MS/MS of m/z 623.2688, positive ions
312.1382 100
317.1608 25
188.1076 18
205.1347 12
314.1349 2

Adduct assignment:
[2M+H]+
Which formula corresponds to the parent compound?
C14H21N3O3S
Canonical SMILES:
c1(CNS(=O)(=O)NCC)ccc(CN2CCCC2=O)cc1
MS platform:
Bruker timsTOF Pro 2
Which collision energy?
20 eV
Collision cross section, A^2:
233.4
